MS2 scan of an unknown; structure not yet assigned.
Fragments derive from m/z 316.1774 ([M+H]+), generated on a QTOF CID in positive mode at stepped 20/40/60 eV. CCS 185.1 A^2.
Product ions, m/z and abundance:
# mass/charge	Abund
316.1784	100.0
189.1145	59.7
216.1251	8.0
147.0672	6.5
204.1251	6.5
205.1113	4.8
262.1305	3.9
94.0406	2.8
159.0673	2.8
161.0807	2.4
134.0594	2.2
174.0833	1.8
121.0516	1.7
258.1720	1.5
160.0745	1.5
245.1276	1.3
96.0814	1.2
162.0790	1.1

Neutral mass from [M+H]+: 316.1774 - 1.0073 = 315.1701 Da.
Q: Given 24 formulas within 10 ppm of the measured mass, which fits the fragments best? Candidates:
C13H22FN5O3 -1.7 ppm, 95%
C16H21N5O2 +1.9 ppm, 98%
C14H26N3O3P -3.3 ppm, 96%
C15H26ClN3O2 -3.9 ppm, 92%
C11H19F2N9 -9.6 ppm, 89%
Tied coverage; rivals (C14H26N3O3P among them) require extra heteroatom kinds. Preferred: C16H21N5O2, +1.9 ppm, RDBE 9.
So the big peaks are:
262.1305 C12H16N5O2+, loss of C4H6
216.1251 C11H14N5+, loss of C5H8O2
204.1251 C10H14N5+, loss of C6H8O2
189.1145 C10H13N4+, loss of C6H9NO2
This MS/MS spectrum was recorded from c1(C2CCCC2)ncc(-c2noc(COCC3CC3)n2)c(N)n1, which has the formula C16H21N5O2.
